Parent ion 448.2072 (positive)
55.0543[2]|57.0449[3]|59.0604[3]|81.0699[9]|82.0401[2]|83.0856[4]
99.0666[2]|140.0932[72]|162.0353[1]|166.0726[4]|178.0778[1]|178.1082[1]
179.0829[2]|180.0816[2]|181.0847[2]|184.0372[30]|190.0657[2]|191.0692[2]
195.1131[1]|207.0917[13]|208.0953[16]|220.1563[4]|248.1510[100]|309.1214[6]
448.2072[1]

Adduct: [M+H]+
Formula: C21H24F3N7O
Fragments: 248.1510 C12H18N5O+; 184.0372 C9H5F3N+; 140.0932 C5H10N5+
Smiles: CNc1nc(C)nc(NC2CCCC(C(=O)NCc3ccc(C#N)cc3C(F)(F)F)C2)n1
Instrument: Orbitrap ID-X
Collision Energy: NCE 45%
